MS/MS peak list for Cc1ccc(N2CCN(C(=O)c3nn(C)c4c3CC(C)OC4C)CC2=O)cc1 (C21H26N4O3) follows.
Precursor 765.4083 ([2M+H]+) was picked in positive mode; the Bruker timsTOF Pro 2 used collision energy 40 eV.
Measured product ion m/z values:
**LARGE (over 30%)** 383.2082
**MEDIUM (5 to 30%)** 161.0967 / 193.0971
**SMALL (up to 5%)** 119.0505
Collision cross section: 277.4
